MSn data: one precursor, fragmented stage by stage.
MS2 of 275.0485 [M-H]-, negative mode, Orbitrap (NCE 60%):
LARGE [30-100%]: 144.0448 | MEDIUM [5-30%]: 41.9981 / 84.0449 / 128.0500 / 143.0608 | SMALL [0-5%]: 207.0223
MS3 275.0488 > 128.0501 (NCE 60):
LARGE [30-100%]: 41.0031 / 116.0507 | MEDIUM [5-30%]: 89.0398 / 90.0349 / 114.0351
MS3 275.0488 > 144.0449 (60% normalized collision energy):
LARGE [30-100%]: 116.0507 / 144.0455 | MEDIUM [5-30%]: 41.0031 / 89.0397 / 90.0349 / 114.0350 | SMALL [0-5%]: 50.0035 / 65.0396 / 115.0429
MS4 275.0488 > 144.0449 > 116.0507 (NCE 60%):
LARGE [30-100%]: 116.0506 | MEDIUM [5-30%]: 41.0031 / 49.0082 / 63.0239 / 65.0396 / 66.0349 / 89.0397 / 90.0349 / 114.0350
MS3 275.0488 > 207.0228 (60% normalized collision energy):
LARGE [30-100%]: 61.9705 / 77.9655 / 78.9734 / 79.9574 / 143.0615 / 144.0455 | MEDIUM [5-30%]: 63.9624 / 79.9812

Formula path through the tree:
C13H11N2O3S- -(C4H5NO3S)-> C9H6N-
C13H11N2O3S- -(C4H4O)-> C9H7N2O2S-
Based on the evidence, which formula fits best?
C13H12N2O3S
Identify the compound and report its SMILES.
O=C(NS(=O)(=O)c1cccc2ncccc12)C1CC1
